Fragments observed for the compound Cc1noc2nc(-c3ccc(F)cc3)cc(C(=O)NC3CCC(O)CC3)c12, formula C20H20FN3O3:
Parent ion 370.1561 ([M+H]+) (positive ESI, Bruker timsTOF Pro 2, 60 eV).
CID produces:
79.0550 = 141, 81.0706 = 124, 122.0407 = 83, 133.0452 = 83, 145.0457 = 90, 146.0420 = 54, 148.0519 = 45, 150.0345 = 191, 158.0404 = 304, 170.0405 = 999, 172.0567 = 171, 176.0469 = 116, 185.0531 = 40, 197.0513 = 51, 199.0671 = 118, 200.0514 = 191, 213.0466 = 110, 241.0419 = 168, 243.0565 = 43, 272.0845 = 59
Collision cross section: 194.7
